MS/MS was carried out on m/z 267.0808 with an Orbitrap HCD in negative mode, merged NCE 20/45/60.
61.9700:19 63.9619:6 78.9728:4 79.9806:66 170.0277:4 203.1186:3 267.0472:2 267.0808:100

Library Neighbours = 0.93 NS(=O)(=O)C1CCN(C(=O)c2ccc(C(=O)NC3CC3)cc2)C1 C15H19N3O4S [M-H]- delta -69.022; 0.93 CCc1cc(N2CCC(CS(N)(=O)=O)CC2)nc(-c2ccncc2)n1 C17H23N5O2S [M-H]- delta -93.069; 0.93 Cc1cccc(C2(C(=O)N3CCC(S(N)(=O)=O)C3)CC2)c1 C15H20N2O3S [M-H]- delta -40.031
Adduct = [M-H]-
Candidate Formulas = C12H16N2O3S (-0.3 ppm), C10H18FO5P (+1.8 ppm), C7H17ClN6OS (+2.9 ppm), C12H14ClFN4 (-3.8 ppm); 13 CHNOPSFCl formulas within 5 ppm
Formula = C12H16N2O3S
Fragments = 170.0277 C7H8NO2S-, 79.9806 H2NO2S-, 78.9728 HNO2S-, 63.9619 O2S-, 61.9700 NOS-
Smiles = Cc1ccc(S(N)(=O)=O)c(C(=O)NCC2CC2)c1
